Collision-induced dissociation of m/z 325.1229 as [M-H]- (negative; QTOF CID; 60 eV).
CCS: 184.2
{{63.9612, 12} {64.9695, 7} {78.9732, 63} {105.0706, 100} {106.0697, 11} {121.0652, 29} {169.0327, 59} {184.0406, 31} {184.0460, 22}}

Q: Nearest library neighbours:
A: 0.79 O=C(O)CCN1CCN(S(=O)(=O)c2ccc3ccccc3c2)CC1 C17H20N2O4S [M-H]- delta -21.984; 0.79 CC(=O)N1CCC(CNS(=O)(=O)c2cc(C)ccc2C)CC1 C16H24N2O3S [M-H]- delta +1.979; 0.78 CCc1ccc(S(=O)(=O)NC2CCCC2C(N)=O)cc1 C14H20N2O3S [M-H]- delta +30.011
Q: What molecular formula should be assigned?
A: C15H22N2O4S
Q: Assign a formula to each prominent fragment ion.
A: 169.0327 C8H9O2S-; 105.0706 C8H9-; 78.9732 HNO2S-; 64.9695 HO2S-; 63.9612 O2S-
Q: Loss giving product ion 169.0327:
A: C7H12N2O2
Q: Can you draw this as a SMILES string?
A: Cc1ccc(C)c(S(=O)(=O)N2CCN(C(C)C(=O)O)CC2)c1
